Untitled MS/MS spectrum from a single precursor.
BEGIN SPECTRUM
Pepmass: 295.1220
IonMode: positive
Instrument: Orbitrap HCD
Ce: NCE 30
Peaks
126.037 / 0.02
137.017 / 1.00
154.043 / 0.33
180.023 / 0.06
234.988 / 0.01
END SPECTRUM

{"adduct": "[M+H]+", "formula": "C13H18N4O2S", "name": "1-(4-hydroxycyclohexyl)-3-({imidazo[2,1-b][1,3]thiazol-6-yl}methyl)urea", "smiles": "O=C(NCc1cn2ccsc2n1)NC1CCC(O)CC1"}
